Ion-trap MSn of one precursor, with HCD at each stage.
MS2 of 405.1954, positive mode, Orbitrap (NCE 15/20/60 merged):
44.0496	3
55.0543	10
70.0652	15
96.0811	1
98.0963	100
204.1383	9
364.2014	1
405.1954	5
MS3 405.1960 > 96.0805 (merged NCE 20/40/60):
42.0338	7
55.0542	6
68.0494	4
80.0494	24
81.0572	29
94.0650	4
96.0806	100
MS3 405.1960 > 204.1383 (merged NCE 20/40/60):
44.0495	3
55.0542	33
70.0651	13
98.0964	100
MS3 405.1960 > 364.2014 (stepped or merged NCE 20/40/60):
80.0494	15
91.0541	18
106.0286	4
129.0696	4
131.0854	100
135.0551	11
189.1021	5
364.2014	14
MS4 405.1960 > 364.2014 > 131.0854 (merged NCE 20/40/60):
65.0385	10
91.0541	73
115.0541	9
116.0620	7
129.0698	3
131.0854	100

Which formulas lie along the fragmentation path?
C20H29N4O3S+ -(C14H19N3O3S)-> C6H10N+
C20H29N4O3S+ -(C7H11N3O2S)-> C13H18NO+
Anyone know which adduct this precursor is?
[M+H]+
Which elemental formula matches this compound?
C20H28N4O3S
Suggested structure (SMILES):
CN1CCC(Oc2ccc(CNS(=O)(=O)c3cn4c(n3)CCCC4)cc2)CC1
